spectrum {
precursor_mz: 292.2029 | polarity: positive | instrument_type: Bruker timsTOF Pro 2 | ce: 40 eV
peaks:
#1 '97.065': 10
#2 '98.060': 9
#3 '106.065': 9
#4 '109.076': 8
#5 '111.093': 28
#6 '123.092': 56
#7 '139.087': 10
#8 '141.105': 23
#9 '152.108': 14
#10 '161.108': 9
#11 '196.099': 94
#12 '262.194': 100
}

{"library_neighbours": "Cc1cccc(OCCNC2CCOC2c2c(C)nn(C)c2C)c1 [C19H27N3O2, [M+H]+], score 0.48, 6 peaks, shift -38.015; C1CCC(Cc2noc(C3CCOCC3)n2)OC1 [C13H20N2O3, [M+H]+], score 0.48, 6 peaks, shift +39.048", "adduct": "[M+H]+", "formula": "C16H25N3O2", "smiles": "C1(c2c(C)nn(C)c2C)OCCC1NCC1=CCCOC1"}
